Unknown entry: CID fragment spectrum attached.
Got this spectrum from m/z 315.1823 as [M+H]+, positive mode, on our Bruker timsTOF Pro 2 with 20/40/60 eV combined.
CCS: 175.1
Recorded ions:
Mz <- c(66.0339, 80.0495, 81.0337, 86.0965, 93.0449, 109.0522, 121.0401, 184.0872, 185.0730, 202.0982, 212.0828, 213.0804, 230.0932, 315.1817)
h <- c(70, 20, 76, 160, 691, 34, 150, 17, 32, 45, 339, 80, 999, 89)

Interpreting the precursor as [M+H]+ gives M = 315.1823 - 1.0073, i.e. 314.1750 Da.
Of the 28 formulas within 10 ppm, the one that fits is C17H22N4O2 (+2.4 ppm, RDBE 9).
Going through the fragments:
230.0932 C12H12N3O2+, loss of piperidine (C5H11N)
212.0828 C12H10N3O+, loss of C5H13NO
121.0401 C6H5N2O+, loss of C11H18N2O
93.0449 C5H5N2+, loss of C12H18N2O2
86.0965 C5H12N+, loss of C12H11N3O2
Confirmed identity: N-[2-(furan-2-yl)-2-(piperidin-1-yl)ethyl]-5-methylpyrazine-2-carboxamide, C17H22N4O2, Cc1cnc(C(=O)NCC(c2ccco2)N2CCCCC2)cn1
